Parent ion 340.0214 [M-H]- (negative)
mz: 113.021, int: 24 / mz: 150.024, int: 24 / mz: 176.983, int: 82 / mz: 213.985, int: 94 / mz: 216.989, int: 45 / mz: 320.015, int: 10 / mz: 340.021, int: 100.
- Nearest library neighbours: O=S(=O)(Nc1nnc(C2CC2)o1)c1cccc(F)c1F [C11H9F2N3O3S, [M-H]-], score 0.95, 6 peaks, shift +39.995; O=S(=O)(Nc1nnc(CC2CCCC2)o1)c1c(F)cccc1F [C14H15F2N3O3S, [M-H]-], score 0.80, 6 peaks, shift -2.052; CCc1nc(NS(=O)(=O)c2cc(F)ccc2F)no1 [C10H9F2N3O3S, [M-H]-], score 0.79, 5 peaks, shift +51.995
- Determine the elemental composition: C13H9F2N3O4S
- Elemental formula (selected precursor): C13H8F2N3O4S-
- Main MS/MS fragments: 320.015 C13H7FN3O4S-; 176.983 C6H3F2O2S-; 113.021 C6H3F2-
- Assigned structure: Cc1occc1-c1nnc(NS(=O)(=O)c2cc(F)ccc2F)o1
- Instrument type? Bruker timsTOF Pro 2
- Collision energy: 20 eV
- Collision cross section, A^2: 171.1
